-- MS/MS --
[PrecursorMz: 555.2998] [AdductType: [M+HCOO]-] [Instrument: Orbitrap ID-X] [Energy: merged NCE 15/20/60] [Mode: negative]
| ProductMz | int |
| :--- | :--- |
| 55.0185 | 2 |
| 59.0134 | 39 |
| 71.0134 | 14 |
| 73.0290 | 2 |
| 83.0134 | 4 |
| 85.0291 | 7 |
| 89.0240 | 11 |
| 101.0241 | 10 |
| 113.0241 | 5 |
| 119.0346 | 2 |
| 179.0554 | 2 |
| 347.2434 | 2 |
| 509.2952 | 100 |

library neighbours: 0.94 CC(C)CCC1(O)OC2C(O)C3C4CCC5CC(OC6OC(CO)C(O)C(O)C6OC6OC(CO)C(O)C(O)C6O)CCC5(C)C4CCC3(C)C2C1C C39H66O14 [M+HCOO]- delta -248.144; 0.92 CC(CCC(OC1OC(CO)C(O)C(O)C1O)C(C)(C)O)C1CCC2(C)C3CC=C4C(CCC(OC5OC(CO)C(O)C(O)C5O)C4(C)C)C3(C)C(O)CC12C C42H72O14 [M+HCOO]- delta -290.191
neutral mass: 510.3040
formula: C24H46O11
diagnostic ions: 113.0241 = hexuronic-acid or hexose ring fragment, 59.0134 = acetate or sugar cross-ring ion
class: Fatty acyl glycosides
smiles: CCCCCCCCCCCCOC1OC(CO)C(OC2OC(CO)C(O)C(O)C2O)C(O)C1O
